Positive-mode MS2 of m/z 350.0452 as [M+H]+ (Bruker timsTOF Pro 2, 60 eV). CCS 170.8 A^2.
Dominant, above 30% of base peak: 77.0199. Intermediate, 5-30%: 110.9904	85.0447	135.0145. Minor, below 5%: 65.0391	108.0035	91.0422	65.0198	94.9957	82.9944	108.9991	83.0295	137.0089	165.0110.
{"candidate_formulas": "C15H7N7O2S (-0.8 ppm), C13H9FN5O4P (+0.9 ppm), C12H13F2N3O3S2 (+3.7 ppm), C16H8N5O3P (+4.1 ppm), C7H14ClF2N7OS2 (+6.1 ppm); 113 CHNOPSFCl formulas within 10 ppm", "formula": "C12H13F2N3O3S2", "precursor_ion": "C12H14F2N3O3S2+", "smiles": "C1(C)(CS(=O)(=O)NCc2noc(-c3cccs3)n2)CC1(F)F", "name": "1-(2,2-difluoro-1-methylcyclopropyl)-N-{[5-(thiophen-2-yl)-1,2,4-oxadiazol-3-yl]methyl}methanesulfonamide"}
